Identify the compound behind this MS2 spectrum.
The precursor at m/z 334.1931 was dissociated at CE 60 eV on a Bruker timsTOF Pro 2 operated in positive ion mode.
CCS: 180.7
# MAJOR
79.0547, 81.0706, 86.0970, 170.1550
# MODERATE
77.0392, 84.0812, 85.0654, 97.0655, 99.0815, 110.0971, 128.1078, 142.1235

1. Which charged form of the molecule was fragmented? [M+H]+
2. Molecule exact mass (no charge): 333.1853
3. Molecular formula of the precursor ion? C18H25FN3O2+
4. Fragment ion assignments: 170.1550 C10H20NO+, 142.1235 C8H16NO+, 86.0970 C5H12N+, 81.0706 C6H9+, 79.0547 C6H7+
5. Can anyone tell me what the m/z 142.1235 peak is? C8H16NO+
6. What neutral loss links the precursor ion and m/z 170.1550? C8H5FN2O
7. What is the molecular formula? C18H24FN3O2
8. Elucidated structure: CCCN(Cc1nc(-c2ccccc2F)no1)CC1CCCCO1
